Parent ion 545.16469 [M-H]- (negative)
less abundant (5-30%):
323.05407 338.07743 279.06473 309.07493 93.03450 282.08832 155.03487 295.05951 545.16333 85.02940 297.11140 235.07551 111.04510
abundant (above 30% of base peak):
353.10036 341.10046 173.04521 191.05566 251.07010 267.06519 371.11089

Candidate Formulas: C21H28F6N4O4S (-2.9 ppm), C27H30O12 (-3.2 ppm), C22H36ClFO10S (+3.3 ppm); 299 CHNOPSFCl formulas within 5 ppm
Formula: C27H30O12
Precursor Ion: C27H29O12-
Fragments: 371.11089 C20H19O7-; 353.10036 C20H17O6-; 341.10046 C19H17O6-; 338.07743 C19H14O6-; 267.06519 C16H11O4-; 251.07010 C16H11O3-; 191.05566 C7H11O6-; 173.04521 C7H9O5-
Rdbe: 13
Smiles: COc1cc(C2Oc3c(OC)cc(C=CC(=O)OC4CC(O)(C(=O)O)CC(O)C4O)cc3C2CO)ccc1O
Instrument: Orbitrap ID-X, MSn scans merged into one pseudo-MS2
Collision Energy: stepped or merged NCE 20/30/40/60
